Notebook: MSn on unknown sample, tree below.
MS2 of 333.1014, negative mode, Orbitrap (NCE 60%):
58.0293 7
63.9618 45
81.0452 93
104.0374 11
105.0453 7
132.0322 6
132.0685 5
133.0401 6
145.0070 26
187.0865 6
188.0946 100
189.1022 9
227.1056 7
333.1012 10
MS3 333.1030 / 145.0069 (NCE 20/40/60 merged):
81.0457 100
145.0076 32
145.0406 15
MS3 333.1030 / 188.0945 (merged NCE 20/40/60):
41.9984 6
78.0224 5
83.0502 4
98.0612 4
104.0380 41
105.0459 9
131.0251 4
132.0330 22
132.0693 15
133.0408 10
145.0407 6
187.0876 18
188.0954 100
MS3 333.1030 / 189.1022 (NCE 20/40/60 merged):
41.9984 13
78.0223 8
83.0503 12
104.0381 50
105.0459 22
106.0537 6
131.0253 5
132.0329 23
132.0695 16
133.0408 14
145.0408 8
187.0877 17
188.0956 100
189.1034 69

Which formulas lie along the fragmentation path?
C15H17N4O3S-, minus C11H12N2O gives C4H5N2O2S-
C15H17N4O3S-, minus C4H5N2O2S gives C11H12N2O-
C15H17N4O3S-, minus C4H4N2O2S gives C11H13N2O-
{"adduct": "[M-H]-", "formula": "C15H18N4O3S", "smiles": "c1(N2CCCCC2=O)ccc(NS(=O)(=O)c2cnn(C)c2)cc1"}
